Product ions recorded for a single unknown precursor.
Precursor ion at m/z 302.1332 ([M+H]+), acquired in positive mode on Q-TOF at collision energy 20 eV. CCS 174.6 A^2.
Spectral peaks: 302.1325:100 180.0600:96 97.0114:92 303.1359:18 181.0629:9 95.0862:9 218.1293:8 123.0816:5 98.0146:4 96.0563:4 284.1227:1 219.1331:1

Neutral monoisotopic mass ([M+H]+): 302.1332 - 1.0073 = 301.1259 Da
Filtering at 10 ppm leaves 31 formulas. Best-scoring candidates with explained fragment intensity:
C11H22F2NO4P +1.6 ppm, 91%
C16H19N3OS +3.5 ppm, 92%
C10H21F2N3O3S -4.1 ppm, 91%
C9H16FN9S +8.6 ppm, 92%
On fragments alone C16H19N3OS and C9H16FN9S are a draw. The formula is C16H19N3OS (+3.5 ppm, RDBE 9).
Peak-by-peak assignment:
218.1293 C12H16N3O+, loss of C4H4S
180.0600 C8H10N3S+, loss of C8H10O
123.0816 C8H11O+, loss of C8H9N3S
97.0114 C5H5S+, loss of C11H15N3O
95.0862 C7H11+, loss of C9H9N3OS
Parts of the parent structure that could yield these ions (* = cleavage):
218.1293 *Cn1nccc1NC(=O)C1CC2CCC1C2
180.0600 *Nc1ccnn1Cc1ccsc1
123.0816 *C(=O)C1CC2CCC1C2
97.0114 *Cc1ccsc1
Pretty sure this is N-{1-[(thiophen-3-yl)methyl]-1H-pyrazol-5-yl}bicyclo[2.2.1]heptane-2-carboxamide, C16H19N3OS, SMILES O=C(Nc1ccnn1Cc1ccsc1)C1CC2CCC1C2.
